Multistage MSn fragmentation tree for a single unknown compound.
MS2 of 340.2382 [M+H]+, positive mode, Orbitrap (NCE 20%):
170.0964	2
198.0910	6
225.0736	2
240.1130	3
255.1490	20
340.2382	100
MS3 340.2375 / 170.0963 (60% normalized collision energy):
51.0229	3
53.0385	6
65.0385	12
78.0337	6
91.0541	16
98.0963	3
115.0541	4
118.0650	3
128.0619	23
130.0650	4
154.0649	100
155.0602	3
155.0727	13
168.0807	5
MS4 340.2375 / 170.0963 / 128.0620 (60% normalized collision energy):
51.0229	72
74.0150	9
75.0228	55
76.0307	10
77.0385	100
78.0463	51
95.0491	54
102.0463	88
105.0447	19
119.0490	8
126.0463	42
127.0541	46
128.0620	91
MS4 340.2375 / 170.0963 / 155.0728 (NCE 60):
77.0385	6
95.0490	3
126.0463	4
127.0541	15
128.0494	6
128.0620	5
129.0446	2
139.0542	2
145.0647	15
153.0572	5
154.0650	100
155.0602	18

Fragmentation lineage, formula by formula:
C21H30N3O+, minus C9H18N2O gives C12H12N+, minus C2H4N gives C10H8+
C21H30N3O+, minus C9H18N2O gives C12H12N+, minus CH3 gives C11H9N+
What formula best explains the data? C21H29N3O
Compound: 2-[1-(4-METHYLPHENYL)-1H-PYRROL-2-YL]-N-[3-(PIPERIDIN-1-YL)PROPYL]ACETAMIDE
What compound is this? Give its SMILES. Cc1ccc(-n2cccc2CC(=O)NCCCN2CCCCC2)cc1
